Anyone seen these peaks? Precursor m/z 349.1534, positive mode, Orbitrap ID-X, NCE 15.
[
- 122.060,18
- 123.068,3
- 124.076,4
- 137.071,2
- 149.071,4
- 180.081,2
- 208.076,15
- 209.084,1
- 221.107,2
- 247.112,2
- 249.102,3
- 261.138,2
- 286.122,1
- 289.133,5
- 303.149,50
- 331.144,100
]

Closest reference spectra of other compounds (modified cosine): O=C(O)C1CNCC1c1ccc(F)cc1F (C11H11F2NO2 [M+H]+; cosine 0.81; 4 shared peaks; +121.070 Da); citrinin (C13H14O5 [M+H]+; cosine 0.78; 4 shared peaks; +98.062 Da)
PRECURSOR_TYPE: [M+H]+
Neutral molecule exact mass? 348.1474
MolecularFormula: C21H20N2O3
Can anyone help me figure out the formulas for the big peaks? 331.144 C21H19N2O2+; 303.149 C20H19N2O+; 122.060 C7H8NO+
List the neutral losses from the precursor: H2O (water) to 331.144
Substructure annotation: amide, alcohol, benzene ring, furan
Elucidated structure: CC(=NNC(=O)C(O)(c1ccccc1)c1ccccc1)c1ccc(C)o1
